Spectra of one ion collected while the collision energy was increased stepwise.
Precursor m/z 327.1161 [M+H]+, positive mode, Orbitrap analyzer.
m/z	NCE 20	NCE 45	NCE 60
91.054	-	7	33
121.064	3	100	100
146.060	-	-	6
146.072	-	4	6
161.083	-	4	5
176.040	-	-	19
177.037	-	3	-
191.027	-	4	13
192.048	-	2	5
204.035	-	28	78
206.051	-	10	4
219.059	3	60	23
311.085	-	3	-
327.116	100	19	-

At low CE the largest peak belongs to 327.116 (C18H19N2O2S+); by high CE, 121.064 (C8H9O+) is largest.
Annotated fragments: 219.059 C11H11N2OS+; 204.035 C10H8N2OS+; 191.027 C9H7N2OS+; 176.040 C9H8N2S+; 121.064 C8H9O+; 91.054 C7H7+
Give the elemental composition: C18H18N2O2S
Elucidated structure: COc1ccc(Nc2nc(Cc3cccc(OC)c3)cs2)cc1
